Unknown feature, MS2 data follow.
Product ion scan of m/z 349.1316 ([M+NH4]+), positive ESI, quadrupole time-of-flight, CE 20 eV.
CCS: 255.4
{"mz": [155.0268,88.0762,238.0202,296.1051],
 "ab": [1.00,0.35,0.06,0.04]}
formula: C18H18ClNO3
smiles: Clc1c(CN2C(=O)C3C4C=CC(CC4)C3C2=O)cccc1OC
name: 4-[(2-chloro-3-methoxyphenyl)methyl]-4-azatricyclo[5.2.2.0,2,6]undec-8-ene-3,5-dione
